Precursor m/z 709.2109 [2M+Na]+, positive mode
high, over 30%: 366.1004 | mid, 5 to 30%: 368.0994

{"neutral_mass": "343.1103", "formula": "C16H17N5O2S", "instrument": "Bruker timsTOF Pro 2", "collision_energy": "40 eV", "ccs": "257.0"}
